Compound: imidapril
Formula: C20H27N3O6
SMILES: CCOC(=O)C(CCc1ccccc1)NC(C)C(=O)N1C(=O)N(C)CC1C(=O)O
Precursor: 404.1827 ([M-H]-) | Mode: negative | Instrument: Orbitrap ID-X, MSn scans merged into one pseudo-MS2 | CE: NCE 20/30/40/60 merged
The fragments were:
[x = 41.9983, int = 297; x = 42.0347, int = 59; x = 84.0453, int = 68; x = 91.0551, int = 175; x = 98.0610, int = 59; x = 99.0561, int = 288; x = 100.0403, int = 109; x = 143.0460, int = 999; x = 153.0666, int = 181; x = 317.1491, int = 77; x = 360.1911, int = 262; x = 404.1813, int = 315]
